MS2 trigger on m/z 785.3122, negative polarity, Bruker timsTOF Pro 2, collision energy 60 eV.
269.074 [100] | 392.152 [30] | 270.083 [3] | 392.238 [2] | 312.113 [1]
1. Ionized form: [2M-H]-
2. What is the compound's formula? C21H20FN5O2
3. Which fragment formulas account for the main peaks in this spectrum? 392.152 C21H19FN5O2-
